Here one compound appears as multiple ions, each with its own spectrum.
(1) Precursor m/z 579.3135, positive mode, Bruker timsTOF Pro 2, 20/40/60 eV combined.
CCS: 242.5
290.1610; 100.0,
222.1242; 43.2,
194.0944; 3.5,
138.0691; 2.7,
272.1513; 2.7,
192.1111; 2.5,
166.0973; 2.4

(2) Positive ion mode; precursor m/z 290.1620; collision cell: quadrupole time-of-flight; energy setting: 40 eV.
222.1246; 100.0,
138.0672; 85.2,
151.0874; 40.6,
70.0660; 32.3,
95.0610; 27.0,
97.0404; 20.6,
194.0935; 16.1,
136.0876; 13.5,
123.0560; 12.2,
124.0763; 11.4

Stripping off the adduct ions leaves 289.1531 from 579.3135 as [2M+H]+, 289.1547 from 290.1620 as [M+H]+.
{"formula": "C14H19N5O2", "fragments": "from the [2M+H]+ precursor, 290.1610 C14H20N5O2+, 222.1242 C11H16N3O2+", "smiles": "CCc1nc(C2CCCN2C(=O)CCn2ccnc2)no1", "name": "1-[2-(5-ethyl-1,2,4-oxadiazol-3-yl)pyrrolidin-1-yl]-3-(1H-imidazol-1-yl)propan-1-one"}
